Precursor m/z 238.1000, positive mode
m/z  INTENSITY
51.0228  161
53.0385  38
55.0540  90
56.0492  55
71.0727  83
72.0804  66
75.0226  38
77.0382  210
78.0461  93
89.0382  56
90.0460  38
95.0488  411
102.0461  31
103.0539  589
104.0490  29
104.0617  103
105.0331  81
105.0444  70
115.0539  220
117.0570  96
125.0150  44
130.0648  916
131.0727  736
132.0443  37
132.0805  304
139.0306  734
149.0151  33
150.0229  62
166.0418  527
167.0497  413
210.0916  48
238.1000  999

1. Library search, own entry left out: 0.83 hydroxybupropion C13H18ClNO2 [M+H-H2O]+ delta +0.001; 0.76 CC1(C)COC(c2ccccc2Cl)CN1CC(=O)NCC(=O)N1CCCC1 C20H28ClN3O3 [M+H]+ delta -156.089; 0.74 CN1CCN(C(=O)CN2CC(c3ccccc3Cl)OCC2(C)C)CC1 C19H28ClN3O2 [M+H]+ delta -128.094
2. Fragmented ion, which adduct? [M+H-H2O]+
3. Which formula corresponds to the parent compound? C13H18ClNO2
4. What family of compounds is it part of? Oxazinanes
5. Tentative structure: CC1NC(C)(C)COC1(O)c1cccc(Cl)c1
6. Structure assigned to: Radafaxine
7. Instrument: Orbitrap ID-X, MSn scans merged into one pseudo-MS2
8. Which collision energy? merged NCE 20/40/45/60
